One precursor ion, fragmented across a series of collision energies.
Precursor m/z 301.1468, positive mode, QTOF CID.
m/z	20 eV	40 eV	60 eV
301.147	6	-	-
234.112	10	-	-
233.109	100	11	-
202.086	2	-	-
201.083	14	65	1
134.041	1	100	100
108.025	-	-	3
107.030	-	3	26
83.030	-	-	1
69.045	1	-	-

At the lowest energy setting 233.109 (C13H14FN2O+) is the base peak; at the highest, 134.041 (C8H5FN+) is.
- Which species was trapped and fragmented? [M+H]+
- Key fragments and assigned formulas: 233.109 C13H14FN2O+, 201.083 C12H10FN2+, 134.041 C8H5FN+, 107.030 C7H4F+
- Which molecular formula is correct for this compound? C16H17FN4O
- Propose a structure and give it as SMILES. COC1CC(c2ncc[nH]2)N(Cc2cc(C#N)ccc2F)C1
